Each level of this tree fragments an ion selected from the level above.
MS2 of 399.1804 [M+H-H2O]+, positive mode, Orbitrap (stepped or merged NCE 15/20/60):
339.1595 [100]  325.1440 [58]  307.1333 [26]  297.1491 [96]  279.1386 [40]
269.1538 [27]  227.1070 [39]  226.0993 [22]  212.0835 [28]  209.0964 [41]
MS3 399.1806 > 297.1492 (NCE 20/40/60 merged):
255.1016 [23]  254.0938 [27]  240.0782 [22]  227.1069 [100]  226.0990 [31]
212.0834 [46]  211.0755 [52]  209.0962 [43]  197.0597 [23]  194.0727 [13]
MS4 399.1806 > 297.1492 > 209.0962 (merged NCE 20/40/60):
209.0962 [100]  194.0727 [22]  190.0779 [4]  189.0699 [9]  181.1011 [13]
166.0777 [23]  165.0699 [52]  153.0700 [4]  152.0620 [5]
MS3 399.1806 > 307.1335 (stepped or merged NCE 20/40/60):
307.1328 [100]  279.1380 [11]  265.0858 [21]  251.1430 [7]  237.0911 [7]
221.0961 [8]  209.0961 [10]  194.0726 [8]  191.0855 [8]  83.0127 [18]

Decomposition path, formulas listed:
C23H27O6+ -(C4H6O3)-> C19H21O3+ -(C4H8O2)-> C15H13O+
C23H27O6+ -(C3H8O3)-> C20H19O3+
Formula: C23H28O7
Np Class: Terpenoids / Diterpenoids / Abeoabietane diterpenoids
Smiles: c12cc(C(C)C)cc(O)c1C1(C)C=CC(=O)C(C)(C(=O)OC)C1C(OC(C)=O)C2O
